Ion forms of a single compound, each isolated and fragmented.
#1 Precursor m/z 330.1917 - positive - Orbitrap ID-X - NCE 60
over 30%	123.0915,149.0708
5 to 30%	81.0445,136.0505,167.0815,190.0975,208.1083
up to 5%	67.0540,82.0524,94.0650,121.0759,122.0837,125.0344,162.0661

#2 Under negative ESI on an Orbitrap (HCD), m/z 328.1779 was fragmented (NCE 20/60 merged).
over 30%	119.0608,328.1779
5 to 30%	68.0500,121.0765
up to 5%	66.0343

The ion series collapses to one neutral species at 329.1844 from 330.1917 as [M+H]+, 329.1852 from 328.1779 as [M-H]-.
Which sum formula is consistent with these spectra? C17H23N5O2
Write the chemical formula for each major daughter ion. from the [M+H]+ precursor, 190.0975 C10H12N3O+; 149.0708 C8H9N2O+; 136.0505 C6H6N3O+; 123.0915 C7H11N2+; 81.0445 C4H5N2+
What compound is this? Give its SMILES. Cn1nc(C2CCCOC2)cc1NC(=O)c1cnc2n1CCCC2
